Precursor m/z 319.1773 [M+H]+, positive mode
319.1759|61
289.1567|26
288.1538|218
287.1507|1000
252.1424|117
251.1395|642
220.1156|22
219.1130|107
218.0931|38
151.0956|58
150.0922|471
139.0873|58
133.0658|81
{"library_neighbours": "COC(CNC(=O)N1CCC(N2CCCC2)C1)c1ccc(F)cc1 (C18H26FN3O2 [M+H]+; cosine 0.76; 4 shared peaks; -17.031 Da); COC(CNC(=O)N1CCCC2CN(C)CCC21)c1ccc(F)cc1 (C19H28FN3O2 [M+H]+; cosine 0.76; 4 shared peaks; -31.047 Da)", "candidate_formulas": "C11H25F3N4OS (-0.3 ppm), C9H22N10OS (+0.5 ppm), C16H22N4O3 (+2.6 ppm), C11H22F4N4O2 (+6.7 ppm), C13H26N4O3S (-8.0 ppm); 23 CHNOPSFCl formulas within 10 ppm", "formula": "C16H22N4O3", "neutral_losses": "CH4O (methanol) to 287.1507", "smiles": "COCc1ccc(C2CCCN2C(=O)NCCn2ccnc2)o1", "instrument": "Bruker timsTOF Pro 2", "collision_energy": "20 eV", "ccs": "166.7"}
